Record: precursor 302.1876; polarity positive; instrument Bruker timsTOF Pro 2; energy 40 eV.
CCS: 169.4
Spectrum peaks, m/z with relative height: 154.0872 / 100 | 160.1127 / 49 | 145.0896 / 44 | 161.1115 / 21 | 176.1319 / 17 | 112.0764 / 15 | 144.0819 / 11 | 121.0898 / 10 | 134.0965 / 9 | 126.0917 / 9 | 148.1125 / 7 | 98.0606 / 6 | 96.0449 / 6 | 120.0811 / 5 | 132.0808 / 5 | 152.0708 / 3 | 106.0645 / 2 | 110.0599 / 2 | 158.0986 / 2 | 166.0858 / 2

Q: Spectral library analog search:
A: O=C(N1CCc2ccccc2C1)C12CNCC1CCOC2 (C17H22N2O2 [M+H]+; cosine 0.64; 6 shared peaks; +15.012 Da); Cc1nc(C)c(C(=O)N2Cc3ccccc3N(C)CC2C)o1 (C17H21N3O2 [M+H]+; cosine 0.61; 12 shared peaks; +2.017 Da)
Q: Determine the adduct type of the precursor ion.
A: [M+H]+
Q: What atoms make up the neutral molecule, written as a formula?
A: C17H23N3O2
Q: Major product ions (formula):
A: 176.1319 C11H16N2+, 160.1127 C11H14N+, 154.0872 C8H12NO2+, 145.0896 C10H11N+, 144.0819 C10H10N+, 134.0965 C9H12N+, 121.0898 C8H11N+, 112.0764 C6H10NO+
Q: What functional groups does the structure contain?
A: amide, lactam, aniline nitrogen, benzene ring
Q: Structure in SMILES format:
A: c1ccc2c(c1)CN(C(=O)C1CCC(=O)NC1)C(C)CN2C
Q: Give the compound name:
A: 5-(1,3-dimethyl-2,3,4,5-tetrahydro-1H-1,4-benzodiazepine-4-carbonyl)piperidin-2-one
